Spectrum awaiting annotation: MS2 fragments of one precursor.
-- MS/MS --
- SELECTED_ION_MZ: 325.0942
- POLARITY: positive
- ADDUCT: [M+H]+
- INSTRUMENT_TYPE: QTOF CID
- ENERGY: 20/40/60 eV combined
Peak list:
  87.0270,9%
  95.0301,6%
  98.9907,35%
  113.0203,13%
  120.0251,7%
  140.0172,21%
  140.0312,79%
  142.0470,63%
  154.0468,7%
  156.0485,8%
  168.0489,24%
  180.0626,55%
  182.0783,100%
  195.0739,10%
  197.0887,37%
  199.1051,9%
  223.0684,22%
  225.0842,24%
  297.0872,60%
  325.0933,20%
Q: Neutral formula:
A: C14H14F2N4OS
Q: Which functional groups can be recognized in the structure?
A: amide, aniline nitrogen, benzene ring, pyrrolidine, aryl fluoride
Q: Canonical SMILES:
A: Cc1nnsc1C(=O)NC1CCN(c2ccc(F)cc2F)C1
